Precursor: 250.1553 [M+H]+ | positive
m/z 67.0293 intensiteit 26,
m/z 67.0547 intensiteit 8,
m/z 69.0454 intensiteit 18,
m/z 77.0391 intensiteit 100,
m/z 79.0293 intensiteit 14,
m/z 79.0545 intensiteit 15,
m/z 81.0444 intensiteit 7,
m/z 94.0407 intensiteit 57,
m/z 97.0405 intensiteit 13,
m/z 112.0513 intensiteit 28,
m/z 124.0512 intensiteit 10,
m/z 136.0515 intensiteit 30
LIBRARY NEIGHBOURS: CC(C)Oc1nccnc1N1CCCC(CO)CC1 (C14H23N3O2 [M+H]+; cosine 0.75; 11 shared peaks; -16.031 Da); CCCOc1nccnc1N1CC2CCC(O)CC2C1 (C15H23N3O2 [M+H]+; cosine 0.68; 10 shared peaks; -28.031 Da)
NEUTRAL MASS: 249.1477
FORMULA: C13H19N3O2
SMILES: CC(C)Oc1nccnc1N1CC2C(CO)C2C1
INSTRUMENT: Bruker timsTOF Pro 2
COLLISION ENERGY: 60 eV
CCS: 159.7
